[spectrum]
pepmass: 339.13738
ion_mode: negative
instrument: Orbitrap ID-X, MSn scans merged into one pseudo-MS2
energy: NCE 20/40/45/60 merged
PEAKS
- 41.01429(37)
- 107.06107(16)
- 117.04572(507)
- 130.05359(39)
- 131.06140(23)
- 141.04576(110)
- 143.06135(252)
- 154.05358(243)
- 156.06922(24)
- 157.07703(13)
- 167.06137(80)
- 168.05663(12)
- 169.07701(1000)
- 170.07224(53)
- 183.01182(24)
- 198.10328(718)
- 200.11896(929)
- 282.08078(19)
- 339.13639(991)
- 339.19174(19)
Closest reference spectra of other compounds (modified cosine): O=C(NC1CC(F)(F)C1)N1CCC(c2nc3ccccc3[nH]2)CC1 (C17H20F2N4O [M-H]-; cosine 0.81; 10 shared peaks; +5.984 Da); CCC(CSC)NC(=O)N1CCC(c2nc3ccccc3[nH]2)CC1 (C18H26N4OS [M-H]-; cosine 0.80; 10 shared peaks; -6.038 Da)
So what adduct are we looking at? [M-H]-
Top-ranked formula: C19H21ClN4
Any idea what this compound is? Liproxstatin-1
Can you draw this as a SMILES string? Clc1cccc(CN=C2Nc3ccccc3NC23CCNCC3)c1
